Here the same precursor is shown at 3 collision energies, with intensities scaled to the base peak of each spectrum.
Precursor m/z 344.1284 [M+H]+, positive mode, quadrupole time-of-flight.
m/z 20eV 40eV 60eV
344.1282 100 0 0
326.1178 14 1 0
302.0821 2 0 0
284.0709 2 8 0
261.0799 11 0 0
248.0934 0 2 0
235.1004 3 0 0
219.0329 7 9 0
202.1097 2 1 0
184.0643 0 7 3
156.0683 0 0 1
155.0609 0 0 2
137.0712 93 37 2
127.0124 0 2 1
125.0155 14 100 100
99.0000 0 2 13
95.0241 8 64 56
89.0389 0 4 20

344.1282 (C17H19ClN5O+) rules the low-energy spectrum, and 125.0155 (C7H6Cl+) rules the high-energy one.
Question: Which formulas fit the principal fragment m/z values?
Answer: 326.1178 C17H17ClN5+; 137.0712 C7H9N2O+; 125.0155 C7H6Cl+; 95.0241 C4H3N2O+; 89.0389 C7H5+
Question: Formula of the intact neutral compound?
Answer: C17H18ClN5O
Question: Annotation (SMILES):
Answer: CC(C)n1ccc(C(=O)Nc2ccnn2Cc2cccc(Cl)c2)n1
